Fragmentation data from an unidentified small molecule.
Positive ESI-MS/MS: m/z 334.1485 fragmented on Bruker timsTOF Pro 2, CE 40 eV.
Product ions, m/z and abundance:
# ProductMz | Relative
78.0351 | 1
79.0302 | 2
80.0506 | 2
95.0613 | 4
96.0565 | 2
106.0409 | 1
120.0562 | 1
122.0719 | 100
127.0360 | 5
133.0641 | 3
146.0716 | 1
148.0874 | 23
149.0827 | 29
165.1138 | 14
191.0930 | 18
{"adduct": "[M+H]+", "neutral_mass": "333.1401", "precursor_ion": "C16H18F2N5O+", "fragments": "191.0930 C9H11N4O+; 165.1138 C8H13N4+; 149.0827 C7H9N4+; 148.0874 C8H10N3+; 127.0360 C7H5F2+", "formula": "C16H17F2N5O", "rdbe": "10", "groups": "urea; benzene ring; piperazine; pyrimidine; aryl fluoride", "smiles": "C1CN(c2ncccn2)CCN1C(=O)NCc1cc(F)ccc1F"}
